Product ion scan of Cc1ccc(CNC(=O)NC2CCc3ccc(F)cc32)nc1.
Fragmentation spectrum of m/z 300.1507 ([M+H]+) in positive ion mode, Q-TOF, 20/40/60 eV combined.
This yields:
```
77.039[14] = C6H5+
79.055[12]
106.066[100] = C7H8N+
109.045[6] = C7H6F+
115.055[13] = C9H7+
123.092[79] = C7H11N2+
133.045[7] = C9H6F+
135.061[31] = C9H8F+
149.071[36] = C8H9N2O+
```
Collision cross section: 173.2
